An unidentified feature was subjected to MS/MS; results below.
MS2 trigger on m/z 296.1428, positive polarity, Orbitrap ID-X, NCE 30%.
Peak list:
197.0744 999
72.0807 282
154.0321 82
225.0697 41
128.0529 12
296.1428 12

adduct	[M+H]+
neutral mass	295.1354
fragments	225.0697 C10H13N2O2S+, 197.0744 C9H13N2OS+, 154.0321 C7H8NOS+, 72.0807 C4H10N+
neutral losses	C4H9N (pyrrolidine) to 225.0697
formula	C14H21N3O2S
name	N-[(2S)-1-oxo-1-(pyrrolidin-1-yl)propan-2-yl]-2-(propan-2-yl)-1,3-thiazole-5-carboxamide
smiles	CC(NC(=O)c1cnc(C(C)C)s1)C(=O)N1CCCC1
